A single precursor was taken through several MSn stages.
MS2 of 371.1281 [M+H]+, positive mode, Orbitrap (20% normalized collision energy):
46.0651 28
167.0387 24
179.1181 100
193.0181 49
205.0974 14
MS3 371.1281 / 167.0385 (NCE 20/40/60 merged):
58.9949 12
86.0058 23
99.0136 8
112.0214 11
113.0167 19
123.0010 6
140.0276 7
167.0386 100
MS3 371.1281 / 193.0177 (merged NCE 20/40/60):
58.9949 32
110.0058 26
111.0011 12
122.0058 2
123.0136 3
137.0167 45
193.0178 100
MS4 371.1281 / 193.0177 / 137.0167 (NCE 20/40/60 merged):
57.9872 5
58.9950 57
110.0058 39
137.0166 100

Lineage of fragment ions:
C17H19N6O2S+, minus C11H12N2O2 gives C6H7N4S+
C17H19N6O2S+, minus C10H14N2O gives C7H5N4OS+, minus CN2O gives C6H5N2S+
From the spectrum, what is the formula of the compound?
C17H18N6O2S
Structural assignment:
CN(C)C(=O)Cc1ccccc1NC(=O)Nc1cn[nH]c1-c1nccs1
